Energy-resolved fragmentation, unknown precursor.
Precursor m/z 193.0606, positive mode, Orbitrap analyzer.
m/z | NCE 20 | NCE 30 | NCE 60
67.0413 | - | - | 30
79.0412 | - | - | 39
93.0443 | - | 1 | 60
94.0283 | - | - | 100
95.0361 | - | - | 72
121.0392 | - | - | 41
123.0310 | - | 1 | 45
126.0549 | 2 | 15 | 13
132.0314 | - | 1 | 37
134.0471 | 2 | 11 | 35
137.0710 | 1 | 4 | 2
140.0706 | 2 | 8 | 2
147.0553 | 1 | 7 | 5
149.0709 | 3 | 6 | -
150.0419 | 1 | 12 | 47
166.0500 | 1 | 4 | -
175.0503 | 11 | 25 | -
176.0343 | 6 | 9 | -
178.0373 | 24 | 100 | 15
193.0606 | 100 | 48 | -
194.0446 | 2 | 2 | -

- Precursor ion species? [M+H]+
- Write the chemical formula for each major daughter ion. 178.0373 C8H6N2O3+, 175.0503 C9H7N2O2+, 150.0419 C7H6N2O2+, 134.0471 C7H6N2O+, 132.0314 C7H4N2O+
- Formula: C9H8N2O3
- Identify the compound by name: 7-Methoxypyrazolo[1,5-a]pyridine-3-carboxylic acid
- Give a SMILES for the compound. COc1cccc2c(C(=O)O)cnn12
